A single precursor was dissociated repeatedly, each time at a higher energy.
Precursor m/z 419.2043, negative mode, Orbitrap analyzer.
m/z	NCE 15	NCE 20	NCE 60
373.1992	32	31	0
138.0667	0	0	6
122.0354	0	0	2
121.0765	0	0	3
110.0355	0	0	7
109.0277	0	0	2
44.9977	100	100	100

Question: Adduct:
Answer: [M+HCOO]-
Question: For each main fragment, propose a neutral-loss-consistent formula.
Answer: 373.1992 C18H25N6O3-
Question: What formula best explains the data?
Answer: C18H26N6O3
Question: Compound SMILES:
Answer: O(CC)c1cc(NCC2CC(=O)N(CCOC)C2c2cnn(C)c2)ncn1
